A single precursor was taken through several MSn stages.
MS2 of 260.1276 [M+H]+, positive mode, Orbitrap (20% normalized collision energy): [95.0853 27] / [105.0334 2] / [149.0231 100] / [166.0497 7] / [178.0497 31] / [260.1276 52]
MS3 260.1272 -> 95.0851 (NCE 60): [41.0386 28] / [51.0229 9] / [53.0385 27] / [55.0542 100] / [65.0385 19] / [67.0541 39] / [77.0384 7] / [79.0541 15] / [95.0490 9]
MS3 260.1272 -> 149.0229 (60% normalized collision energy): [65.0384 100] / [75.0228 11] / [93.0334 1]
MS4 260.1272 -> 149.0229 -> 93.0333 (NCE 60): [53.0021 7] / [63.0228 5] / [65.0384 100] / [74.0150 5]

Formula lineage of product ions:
C15H18NO3+ -(C8H7NO3)-> C7H11+
C15H18NO3+ -(C7H13N)-> C8H5O3+ -(C2O2)-> C6H5O+
What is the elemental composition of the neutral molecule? C15H17NO3
Structure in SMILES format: CC1(C)C2CN(C(=O)c3ccc(C(=O)O)cc3)CC21
